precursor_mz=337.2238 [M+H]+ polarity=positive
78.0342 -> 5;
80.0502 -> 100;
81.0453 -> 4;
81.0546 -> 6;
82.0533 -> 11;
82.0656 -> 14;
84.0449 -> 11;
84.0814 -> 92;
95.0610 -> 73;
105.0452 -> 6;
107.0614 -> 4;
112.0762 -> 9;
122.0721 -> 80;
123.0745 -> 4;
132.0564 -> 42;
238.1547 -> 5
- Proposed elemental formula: C17H28N4O3
- Substructures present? amide; methoxy; tertiary amine; pyrrolidine
- Best-matching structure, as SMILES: COC1CC(C(=O)N2CCCC2)N(Cc2noc(C(C)(C)C)n2)C1
- Which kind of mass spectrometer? Bruker timsTOF Pro 2
- Which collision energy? 60 eV
- CCS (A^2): 183.4
